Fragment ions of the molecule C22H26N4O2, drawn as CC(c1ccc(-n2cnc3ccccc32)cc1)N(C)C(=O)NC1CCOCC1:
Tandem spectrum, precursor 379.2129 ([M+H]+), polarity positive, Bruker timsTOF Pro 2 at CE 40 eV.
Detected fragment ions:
195.092 2 C13H11N2+
221.108 12 C15H13N2+
222.109 27
237.126 6
252.150 100 C16H18N3+
379.213 5 C22H27N4O2+
CCS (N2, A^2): 206.7
